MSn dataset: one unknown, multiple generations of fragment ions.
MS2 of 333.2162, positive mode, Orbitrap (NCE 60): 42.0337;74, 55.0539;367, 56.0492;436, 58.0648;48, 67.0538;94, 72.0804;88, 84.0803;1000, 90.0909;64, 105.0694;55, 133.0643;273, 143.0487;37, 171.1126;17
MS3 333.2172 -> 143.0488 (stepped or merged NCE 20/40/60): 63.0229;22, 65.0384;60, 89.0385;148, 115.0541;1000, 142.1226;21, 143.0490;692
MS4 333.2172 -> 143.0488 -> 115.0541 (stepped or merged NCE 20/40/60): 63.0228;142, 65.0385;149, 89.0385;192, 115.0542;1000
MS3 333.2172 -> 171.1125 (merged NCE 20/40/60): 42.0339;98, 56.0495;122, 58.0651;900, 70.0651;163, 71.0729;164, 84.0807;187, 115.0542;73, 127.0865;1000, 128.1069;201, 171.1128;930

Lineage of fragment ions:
C19H29N2O3+ -(C9H22N2O2)-> C10H7O+ -(CO)-> C9H7+
C19H29N2O3+ -(C11H14O)-> C8H15N2O2+
- Ionized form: [M+H]+
- Which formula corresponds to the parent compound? C19H28N2O3
- Can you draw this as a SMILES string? CN(CCCO)C1CCN(C(=O)C2(O)Cc3ccccc3C2)CC1
